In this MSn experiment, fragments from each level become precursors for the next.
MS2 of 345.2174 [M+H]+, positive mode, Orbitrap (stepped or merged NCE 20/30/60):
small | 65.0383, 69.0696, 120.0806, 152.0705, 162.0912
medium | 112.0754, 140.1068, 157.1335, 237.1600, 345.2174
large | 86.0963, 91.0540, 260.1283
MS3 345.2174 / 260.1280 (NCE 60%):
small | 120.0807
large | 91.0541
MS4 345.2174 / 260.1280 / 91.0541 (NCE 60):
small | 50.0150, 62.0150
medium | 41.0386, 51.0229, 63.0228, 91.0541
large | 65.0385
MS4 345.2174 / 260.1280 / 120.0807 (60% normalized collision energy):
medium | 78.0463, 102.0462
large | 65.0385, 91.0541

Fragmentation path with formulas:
C20H29N2O3+, minus C5H11N gives C15H18NO3+, minus C8H11NO3 gives C7H7+
C20H29N2O3+, minus C5H11N gives C15H18NO3+, minus C7H8O3 gives C8H10N+
{"formula": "C20H28N2O3", "smiles": "O=C(NCCC(=O)N1CCCCC1)C1CC(OCc2ccccc2)C1"}
